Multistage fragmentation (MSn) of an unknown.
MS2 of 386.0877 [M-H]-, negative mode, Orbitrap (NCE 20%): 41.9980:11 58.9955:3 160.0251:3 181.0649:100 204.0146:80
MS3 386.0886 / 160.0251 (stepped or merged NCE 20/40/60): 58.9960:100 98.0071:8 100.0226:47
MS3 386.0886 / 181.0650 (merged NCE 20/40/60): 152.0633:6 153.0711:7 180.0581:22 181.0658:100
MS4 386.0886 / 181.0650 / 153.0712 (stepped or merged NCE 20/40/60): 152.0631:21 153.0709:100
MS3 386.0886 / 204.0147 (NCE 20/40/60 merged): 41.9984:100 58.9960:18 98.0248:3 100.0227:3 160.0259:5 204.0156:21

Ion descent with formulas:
C20H20NO3S2-, minus C14H10O3 gives C6H10NS2-
C20H20NO3S2-, minus C7H11NO2S2 gives C13H9O-, minus CO gives C12H9-
C20H20NO3S2-, minus C13H10O gives C7H10NO2S2-
Give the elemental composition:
C20H21NO3S2
In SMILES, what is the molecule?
O=C(NCC1(O)CSCCSC1)C1c2ccccc2Oc2ccccc21
Library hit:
N-[(6-hydroxy-1,4-dithiepan-6-yl)methyl]-9H-xanthene-9-carboxamide
